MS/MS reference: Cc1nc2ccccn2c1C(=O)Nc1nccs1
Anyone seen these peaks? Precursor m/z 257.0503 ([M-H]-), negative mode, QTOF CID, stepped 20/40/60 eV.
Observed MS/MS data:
124.9812 (2.9) (C4HN2OS-), 129.0460 (2.6) (C8H5N2-), 131.0611 (55.8) (C8H7N2-), 156.0568 (6.2) (C9H6N3-), 199.0622 (57.4), 257.0501 (100.0) (C12H9N4OS-)
CCS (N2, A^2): 166.6
